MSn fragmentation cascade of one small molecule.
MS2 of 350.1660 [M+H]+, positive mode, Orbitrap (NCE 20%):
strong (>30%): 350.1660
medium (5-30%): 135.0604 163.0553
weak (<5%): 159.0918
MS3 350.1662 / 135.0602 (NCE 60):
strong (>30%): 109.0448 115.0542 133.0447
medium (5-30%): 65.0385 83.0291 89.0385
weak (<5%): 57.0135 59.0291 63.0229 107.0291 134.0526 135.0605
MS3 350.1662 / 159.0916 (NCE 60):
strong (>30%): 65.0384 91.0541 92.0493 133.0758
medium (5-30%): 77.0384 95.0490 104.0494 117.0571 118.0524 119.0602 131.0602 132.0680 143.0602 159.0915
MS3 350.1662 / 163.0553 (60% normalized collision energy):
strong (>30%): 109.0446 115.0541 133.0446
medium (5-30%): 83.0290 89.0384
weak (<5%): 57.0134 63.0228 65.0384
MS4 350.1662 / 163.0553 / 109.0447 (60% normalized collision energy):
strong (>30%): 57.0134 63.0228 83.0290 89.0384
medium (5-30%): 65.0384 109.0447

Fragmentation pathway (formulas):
C21H21FN3O+, minus C12H13N3O gives C9H8F+
C21H21FN3O+, minus C11H10FNO gives C10H11N2+
C21H21FN3O+, minus C11H13N3 gives C10H8FO+, minus C3H2O gives C7H6F+
FORMULA: C21H20FN3O
SMILES: Cc1nc2ccccc2n1C1CN(C(=O)C2(c3ccc(F)cc3)CC2)C1
